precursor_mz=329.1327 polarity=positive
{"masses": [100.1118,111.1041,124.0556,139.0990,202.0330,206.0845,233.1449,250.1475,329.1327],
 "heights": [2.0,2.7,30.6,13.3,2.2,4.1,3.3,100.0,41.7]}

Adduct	[M+H]+
Candidate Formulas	C15H21FN2O3S (-0.8 ppm), C18H17F5 (+1.2 ppm), C16H14F2N6 (+1.9 ppm); 29 CHNOPSFCl formulas within 5 ppm
Formula	C15H21FN2O3S
Rdbe	6
Smiles	CC1CCN(C(=O)CN(c2cccc(F)c2)S(C)(=O)=O)CC1
Instrument	Orbitrap ID-X
Collision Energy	NCE 20%
